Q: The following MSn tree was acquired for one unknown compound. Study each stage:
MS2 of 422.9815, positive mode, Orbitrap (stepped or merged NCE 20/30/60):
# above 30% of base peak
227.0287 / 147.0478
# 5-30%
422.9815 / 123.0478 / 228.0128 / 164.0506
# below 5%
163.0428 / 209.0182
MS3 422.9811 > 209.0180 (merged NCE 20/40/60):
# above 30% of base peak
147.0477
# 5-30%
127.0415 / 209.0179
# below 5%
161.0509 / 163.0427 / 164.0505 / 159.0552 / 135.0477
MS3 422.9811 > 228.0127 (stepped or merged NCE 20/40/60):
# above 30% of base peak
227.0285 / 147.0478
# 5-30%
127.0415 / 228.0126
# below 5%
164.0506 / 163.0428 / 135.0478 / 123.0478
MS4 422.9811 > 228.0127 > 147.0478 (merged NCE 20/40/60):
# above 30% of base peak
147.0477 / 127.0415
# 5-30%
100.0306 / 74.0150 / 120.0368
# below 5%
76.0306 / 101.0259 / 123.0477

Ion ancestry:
C17H13BrFN2O3S+ -(C8H7BrO2)-> C9H6FN2OS+
Q: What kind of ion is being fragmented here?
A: [M+H]+
Q: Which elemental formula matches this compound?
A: C17H12BrFN2O3S
Q: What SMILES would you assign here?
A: O=C(Cc1ccc(Br)cc1)NS(=O)(=O)c1ccc(F)c2ncccc12
